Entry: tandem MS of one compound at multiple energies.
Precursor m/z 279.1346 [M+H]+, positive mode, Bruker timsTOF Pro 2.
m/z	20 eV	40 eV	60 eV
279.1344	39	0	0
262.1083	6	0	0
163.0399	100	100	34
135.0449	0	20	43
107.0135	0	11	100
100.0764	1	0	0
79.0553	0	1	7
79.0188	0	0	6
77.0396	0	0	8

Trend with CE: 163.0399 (C9H7O3+) dominant early, 107.0135 (C6H3O2+) dominant late.
- Fragment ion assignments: 163.0399 C9H7O3+, 135.0449 C8H7O2+, 107.0135 C6H3O2+
- Candidate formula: C14H18N2O4
- Structure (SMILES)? NCC1CN(C(=O)c2ccc3c(c2)OCCO3)CCO1
